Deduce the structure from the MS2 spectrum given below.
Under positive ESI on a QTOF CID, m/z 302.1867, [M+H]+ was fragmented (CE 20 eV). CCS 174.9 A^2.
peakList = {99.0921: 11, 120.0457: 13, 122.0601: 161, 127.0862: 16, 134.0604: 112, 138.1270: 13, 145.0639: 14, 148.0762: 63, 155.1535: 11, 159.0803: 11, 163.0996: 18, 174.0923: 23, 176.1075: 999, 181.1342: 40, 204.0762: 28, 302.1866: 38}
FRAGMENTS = 176.1075 C11H14NO+; 134.0604 C8H8NO+; 122.0601 C7H8NO+
FORMULA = C17H23N3O2
RDBE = 8
GROUPS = aniline nitrogen, benzene ring
SMILES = n1c(CC(C)C)noc1CNc1ccccc1OCC1CC1
